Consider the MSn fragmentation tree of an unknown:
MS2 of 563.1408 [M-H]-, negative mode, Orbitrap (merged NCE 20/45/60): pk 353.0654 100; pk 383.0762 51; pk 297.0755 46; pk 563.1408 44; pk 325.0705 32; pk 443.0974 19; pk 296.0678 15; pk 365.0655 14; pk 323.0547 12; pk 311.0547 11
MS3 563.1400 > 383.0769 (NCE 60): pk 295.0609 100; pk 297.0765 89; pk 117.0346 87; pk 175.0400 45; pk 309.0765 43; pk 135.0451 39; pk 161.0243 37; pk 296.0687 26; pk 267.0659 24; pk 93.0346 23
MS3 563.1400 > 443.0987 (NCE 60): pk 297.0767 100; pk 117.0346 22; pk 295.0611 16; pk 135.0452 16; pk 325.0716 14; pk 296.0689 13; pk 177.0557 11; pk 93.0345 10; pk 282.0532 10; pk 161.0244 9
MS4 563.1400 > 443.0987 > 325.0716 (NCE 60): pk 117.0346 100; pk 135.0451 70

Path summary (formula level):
C26H27O14- -(C6H12O6)-> C20H15O8-
C26H27O14- -(C4H8O4)-> C22H19O10- -(C4H6O4)-> C18H13O6-
{"formula": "C26H28O14", "np_class": "Shikimates and Phenylpropanoids; Flavonoids; Flavones", "name": "Vicenin 3", "smiles": "O=c1cc(-c2ccc(O)cc2)oc2c(C3OCC(O)C(O)C3O)c(O)c(C3OC(CO)C(O)C(O)C3O)c(O)c12", "reported_from": "Passiflora incarnata, Vitex polygama, among others"}
